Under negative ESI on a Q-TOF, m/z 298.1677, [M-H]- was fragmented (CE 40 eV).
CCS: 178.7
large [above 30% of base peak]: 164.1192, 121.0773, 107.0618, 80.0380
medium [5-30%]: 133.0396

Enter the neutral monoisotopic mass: 299.1746. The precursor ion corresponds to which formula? C16H20N5O-. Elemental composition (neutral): C16H21N5O. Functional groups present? urea, pyridine, imidazole. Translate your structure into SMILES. Cc1cc(NC(=O)N(C)CC2CCc3nccn3C2)ccn1.
